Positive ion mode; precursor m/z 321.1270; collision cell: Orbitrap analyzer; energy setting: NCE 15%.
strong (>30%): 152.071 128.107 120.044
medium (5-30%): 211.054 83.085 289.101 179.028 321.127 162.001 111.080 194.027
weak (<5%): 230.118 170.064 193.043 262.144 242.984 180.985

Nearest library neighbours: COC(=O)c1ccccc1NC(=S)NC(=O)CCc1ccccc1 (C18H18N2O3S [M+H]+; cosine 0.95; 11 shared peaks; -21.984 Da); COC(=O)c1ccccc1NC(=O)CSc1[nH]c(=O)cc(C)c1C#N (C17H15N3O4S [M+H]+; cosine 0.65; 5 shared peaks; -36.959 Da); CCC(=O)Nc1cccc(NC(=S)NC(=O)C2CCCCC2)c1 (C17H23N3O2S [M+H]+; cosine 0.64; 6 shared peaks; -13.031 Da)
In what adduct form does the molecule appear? [M+H]+
What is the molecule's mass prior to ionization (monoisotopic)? 320.1195
Possible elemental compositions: C16H20N2O3S (+0.8 ppm), C10H21N6O2PS (+4.0 ppm), C13H18F2N2O5 (+4.2 ppm); 30 CHNOPSFCl formulas within 5 ppm
Which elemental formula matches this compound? C16H20N2O3S
In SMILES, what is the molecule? COC(=O)c1ccccc1NC(=S)NC(=O)C1CCCCC1
